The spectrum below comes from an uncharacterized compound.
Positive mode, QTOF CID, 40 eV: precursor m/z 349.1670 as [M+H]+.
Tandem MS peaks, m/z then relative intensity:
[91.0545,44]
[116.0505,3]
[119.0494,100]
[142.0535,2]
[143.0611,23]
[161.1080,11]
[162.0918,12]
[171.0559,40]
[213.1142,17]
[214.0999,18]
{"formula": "C20H20N4O2", "smiles": "Cc1cccc(C(=O)NCCNC(=O)c2cccc(-n3cccn3)c2)c1"}
